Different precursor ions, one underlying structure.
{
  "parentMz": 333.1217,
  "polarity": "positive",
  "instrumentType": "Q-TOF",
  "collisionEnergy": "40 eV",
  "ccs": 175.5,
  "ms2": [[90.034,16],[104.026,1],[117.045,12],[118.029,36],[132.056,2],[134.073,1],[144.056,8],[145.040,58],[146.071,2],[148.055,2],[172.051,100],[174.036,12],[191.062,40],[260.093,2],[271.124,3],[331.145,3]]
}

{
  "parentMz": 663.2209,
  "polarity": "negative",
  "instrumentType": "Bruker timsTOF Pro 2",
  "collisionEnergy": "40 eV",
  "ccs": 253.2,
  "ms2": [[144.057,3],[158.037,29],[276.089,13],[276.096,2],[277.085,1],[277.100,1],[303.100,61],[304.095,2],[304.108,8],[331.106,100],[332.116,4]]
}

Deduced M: 332.1144 from 333.1217 as [M+H]+; 332.1141 from 663.2209 as [2M-H]-.
Elemental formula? C16H12N8O
Annotate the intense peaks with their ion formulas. from the [M+H]+ precursor, 174.036 C13H4N+, 172.051 C9H6N3O+, 144.056 C8H6N3+, 118.029 C7H4NO+, 90.034 C6H4N+
Compound: N-[3-(1H-1,2,3,4-tetrazol-1-yl)phenyl]-4-(1H-1,2,4-triazol-1-yl)benzamide
Any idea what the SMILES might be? O=C(Nc1cccc(-n2cnnn2)c1)c1ccc(-n2cncn2)cc1
